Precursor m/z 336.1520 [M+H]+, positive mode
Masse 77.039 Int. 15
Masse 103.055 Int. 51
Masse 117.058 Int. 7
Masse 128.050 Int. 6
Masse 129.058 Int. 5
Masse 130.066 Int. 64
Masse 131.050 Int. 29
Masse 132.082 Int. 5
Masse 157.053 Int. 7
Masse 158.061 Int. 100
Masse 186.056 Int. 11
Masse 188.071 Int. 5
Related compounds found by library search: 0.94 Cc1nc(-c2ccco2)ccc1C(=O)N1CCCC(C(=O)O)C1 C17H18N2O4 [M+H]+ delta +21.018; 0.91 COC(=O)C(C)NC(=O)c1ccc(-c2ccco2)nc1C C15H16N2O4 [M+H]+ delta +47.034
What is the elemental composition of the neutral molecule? C17H19F2N3O2
Functional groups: amide; tertiary amine; pyridine; piperazine; furan
Identify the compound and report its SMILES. Cc1nc(-c2ccco2)ccc1C(=O)N1CCN(CC(F)F)CC1
Instrument: Bruker timsTOF Pro 2
Which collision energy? 60 eV
CCS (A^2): 182.4
